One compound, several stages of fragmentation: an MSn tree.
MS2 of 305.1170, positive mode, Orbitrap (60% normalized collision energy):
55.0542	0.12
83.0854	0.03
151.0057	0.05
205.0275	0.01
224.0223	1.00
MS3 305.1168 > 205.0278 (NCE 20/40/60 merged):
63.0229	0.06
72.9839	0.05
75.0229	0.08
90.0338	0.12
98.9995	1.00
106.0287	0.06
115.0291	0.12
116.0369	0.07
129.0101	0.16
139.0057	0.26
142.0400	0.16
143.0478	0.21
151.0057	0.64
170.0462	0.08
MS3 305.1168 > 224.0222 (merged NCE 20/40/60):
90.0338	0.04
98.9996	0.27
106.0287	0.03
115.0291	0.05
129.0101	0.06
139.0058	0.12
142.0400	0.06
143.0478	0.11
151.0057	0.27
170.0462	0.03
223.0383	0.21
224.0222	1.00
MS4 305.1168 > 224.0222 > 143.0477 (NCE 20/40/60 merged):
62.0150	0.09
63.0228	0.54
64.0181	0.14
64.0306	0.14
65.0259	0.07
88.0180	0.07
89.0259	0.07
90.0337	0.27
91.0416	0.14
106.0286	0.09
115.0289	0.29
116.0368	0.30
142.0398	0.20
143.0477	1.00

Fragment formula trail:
C15H18ClN4O+ -(C6H12O)-> C9H6ClN4+
1. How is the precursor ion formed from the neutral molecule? [M+H]+
2. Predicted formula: C15H17ClN4O
3. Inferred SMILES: O=C(NC1CCCCC1)c1ncn(-c2ccc(Cl)cc2)n1
